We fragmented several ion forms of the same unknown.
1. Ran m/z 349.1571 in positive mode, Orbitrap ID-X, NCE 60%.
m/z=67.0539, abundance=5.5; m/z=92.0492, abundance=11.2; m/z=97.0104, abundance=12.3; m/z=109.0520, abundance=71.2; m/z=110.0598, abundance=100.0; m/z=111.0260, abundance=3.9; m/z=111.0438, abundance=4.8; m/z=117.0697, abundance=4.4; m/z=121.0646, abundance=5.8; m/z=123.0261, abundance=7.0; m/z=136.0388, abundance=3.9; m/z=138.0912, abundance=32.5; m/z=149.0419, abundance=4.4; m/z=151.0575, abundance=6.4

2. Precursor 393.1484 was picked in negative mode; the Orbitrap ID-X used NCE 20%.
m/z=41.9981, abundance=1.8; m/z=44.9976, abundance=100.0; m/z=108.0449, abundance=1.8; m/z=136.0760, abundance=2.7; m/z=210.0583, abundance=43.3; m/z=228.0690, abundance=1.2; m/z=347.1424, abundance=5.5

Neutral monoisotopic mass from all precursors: 348.1498 from 349.1571 as [M+H]+; 348.1502 from 393.1484 as [M+HCOO]-.
Formula	C18H24N2O3S
Fragments	from the [M+H]+ precursor, 138.0912 C8H12NO+, 110.0598 C6H8NO+, 109.0520 C6H7NO+, 97.0104 C5H5S+, 92.0492 C6H6N+
Smiles	CCOc1ccccc1NC(=O)NCCC(CCO)c1cccs1
